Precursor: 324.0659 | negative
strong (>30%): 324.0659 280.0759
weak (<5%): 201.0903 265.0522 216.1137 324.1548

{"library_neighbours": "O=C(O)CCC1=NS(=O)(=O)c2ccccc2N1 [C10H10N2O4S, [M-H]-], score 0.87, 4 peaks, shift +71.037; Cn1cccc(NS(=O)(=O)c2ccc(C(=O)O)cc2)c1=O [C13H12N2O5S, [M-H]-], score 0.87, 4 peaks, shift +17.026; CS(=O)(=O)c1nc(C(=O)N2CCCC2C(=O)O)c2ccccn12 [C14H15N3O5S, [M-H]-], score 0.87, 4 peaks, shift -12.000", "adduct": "[M-H]-", "neutral_mass": "325.0732", "formula": "C13H15N3O5S", "fragments": "280.0759 C12H14N3O3S-", "groups": "carboxylic acid; methoxy; aniline nitrogen; sulfonamide; benzene ring; pyrazole", "smiles": "COc1ccc(C(=O)O)c(NS(=O)(=O)c2cn(C)nc2C)c1", "instrument": "Orbitrap ID-X", "collision_energy": "NCE 20"}
